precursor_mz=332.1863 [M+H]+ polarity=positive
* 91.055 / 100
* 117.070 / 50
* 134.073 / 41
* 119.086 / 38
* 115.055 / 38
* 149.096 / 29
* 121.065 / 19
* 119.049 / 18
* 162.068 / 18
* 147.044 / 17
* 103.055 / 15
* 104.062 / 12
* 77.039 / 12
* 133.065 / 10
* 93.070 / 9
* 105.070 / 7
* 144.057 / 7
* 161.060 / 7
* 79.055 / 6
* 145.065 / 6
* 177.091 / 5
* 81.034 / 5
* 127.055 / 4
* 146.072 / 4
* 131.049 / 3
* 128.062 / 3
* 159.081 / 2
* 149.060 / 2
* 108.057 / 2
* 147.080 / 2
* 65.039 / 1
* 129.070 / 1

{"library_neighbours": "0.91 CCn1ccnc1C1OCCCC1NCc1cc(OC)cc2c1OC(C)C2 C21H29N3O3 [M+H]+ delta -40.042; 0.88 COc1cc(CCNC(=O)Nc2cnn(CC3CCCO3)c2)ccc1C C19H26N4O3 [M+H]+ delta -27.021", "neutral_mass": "331.1784", "candidate_formulas": "C19H25NO4 (+2.0 ppm), C17H27F2NOS (+2.7 ppm), C13H27F2NO6 (-4.9 ppm), C9H24ClF2N9 (-6.3 ppm), C19H26ClN3 (-7.6 ppm); 26 CHNOPSFCl formulas within 10 ppm", "formula": "C19H25NO4", "fragments": "149.096 C10H13O+, 134.073 C9H10O+, 121.065 C8H9O+, 119.086 C9H11+, 119.049 C8H7O+, 117.070 C9H9+, 115.055 C9H7+, 91.055 C7H7+", "diagnostic_ions": "91.055 = benzyl/tropylium", "smiles": "COCCN(Cc1ccco1)Cc1cc(OC)cc2c1OC(C)C2", "instrument": "Bruker timsTOF Pro 2", "collision_energy": "60 eV", "ccs": "176.3"}
